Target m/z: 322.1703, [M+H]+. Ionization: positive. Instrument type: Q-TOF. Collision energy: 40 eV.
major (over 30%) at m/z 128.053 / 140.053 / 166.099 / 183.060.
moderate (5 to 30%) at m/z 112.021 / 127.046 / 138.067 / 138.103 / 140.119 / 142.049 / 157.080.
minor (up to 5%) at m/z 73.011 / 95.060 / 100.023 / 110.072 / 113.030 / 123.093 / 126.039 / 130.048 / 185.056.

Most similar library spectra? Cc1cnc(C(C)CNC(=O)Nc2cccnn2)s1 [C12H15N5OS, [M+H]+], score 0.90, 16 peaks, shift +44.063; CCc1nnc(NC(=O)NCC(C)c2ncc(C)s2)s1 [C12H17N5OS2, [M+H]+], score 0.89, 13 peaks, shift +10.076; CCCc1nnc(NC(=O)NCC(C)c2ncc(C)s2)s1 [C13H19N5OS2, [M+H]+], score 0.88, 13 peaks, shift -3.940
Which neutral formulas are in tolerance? C15H23N5OS (+2.2 ppm), C14H25ClFN3O2 (+3.4 ppm), C17H24ClN3O (+7.0 ppm), C16H24N3O2P (+7.5 ppm), C9H23ClF3N7 (-7.9 ppm); 26 CHNOPSFCl formulas within 10 ppm
State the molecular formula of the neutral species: C15H23N5OS
Elucidated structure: CCn1nc(C)c(NC(=O)NCC(C)c2nc(C)cs2)c1C
